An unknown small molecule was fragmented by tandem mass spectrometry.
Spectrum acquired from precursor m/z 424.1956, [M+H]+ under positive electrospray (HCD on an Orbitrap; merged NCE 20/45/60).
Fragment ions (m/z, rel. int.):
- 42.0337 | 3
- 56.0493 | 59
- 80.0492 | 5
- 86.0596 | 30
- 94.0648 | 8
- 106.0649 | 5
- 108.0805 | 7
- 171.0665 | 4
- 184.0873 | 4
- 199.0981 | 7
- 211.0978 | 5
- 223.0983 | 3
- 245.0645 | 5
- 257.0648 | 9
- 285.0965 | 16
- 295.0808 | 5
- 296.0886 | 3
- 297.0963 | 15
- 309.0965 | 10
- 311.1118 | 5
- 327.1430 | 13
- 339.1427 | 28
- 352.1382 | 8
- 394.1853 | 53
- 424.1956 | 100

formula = C20H24F3N5O2
groups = tertiary amine, aniline nitrogen, pyridine, piperidine, pyrrolidine, pyrazole, trifluoromethyl
smiles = CC(C)n1nc(-c2cnc(N)c(OC(F)(F)F)c2)cc1C1C2CN(C3COC3)CC21
name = DLK-IN-1
